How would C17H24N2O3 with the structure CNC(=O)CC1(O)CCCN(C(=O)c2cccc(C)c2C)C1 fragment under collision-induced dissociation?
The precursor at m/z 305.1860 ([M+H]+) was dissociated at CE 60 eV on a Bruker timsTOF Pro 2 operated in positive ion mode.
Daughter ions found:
#Mass	I(rel)	assignment
77.0399	0.259	C6H5+
79.0556	0.264	C6H7+
96.0816	0.071	C6H10N+
103.0552	0.232	C8H7+
105.0708	1.000	C8H9+
133.0656	0.168	C9H9O+
Collision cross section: 170.7
